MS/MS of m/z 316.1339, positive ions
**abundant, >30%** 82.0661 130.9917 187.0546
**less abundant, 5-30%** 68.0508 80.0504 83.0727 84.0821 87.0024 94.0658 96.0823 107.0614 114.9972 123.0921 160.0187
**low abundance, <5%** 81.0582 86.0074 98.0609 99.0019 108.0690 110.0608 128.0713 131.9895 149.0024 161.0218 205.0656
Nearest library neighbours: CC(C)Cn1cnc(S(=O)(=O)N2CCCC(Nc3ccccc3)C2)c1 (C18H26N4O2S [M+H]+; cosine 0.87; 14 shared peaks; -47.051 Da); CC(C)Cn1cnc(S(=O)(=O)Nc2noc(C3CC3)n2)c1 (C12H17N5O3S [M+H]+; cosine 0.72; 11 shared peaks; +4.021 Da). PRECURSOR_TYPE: [M+H]+. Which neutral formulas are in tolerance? C8H16F3N7O3 (-0.2 ppm), C13H21N3O4S (+4.3 ppm), C11H23F2N3OS2 (+5.0 ppm), C12H23ClFNO5 (+5.5 ppm), C16H15F2N5 (-9.3 ppm); 45 CHNOPSFCl formulas within 10 ppm. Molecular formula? C13H21N3O4S. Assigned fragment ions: 187.0546 C7H11N2O2S+, 130.9917 C3H3N2O2S+, 82.0661 C5H8N+. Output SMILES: CC(C)Cn1cnc(S(=O)(=O)N2CCC(C(=O)O)CC2)c1. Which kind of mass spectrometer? Bruker timsTOF Pro 2. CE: 60 eV. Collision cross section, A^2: 171.8.
